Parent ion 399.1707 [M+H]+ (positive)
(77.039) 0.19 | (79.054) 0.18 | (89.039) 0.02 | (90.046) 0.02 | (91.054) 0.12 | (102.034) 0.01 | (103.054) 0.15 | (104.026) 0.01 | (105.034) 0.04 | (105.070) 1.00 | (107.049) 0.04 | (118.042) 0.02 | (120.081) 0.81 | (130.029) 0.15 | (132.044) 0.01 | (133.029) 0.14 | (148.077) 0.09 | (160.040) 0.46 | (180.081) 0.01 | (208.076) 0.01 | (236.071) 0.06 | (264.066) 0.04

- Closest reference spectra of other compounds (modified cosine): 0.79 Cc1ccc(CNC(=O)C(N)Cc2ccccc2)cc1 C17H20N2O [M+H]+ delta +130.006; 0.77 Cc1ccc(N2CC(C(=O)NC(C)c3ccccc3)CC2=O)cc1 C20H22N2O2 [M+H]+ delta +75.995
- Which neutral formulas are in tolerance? C9H26Cl2F2N10O (-0.5 ppm), C25H22N2O3 (+1.0 ppm), C23H24F2N2S (+1.5 ppm), C18H32Cl2O5 (+1.9 ppm), C22H26N2O3S (-7.5 ppm); 122 CHNOPSFCl formulas within 10 ppm
- What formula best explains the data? C25H22N2O3
- Precursor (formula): C25H23N2O3+
- Is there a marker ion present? 105.034 = benzoyl, 91.054 = benzyl/tropylium, 77.039 = phenyl
- Count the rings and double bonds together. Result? 16
- Which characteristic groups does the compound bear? amide; imide; benzene ring
- Title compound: 4-[(1,3-dioxo-2,3-dihydro-1H-isoindol-2-yl)methyl]-N-methyl-N-(1-phenylethyl)benzamide
- What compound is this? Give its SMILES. CC(c1ccccc1)N(C)C(=O)c1ccc(CN2C(=O)c3ccccc3C2=O)cc1
- Instrument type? Bruker timsTOF Pro 2
- Which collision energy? 60 eV
- Collision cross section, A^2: 203.0
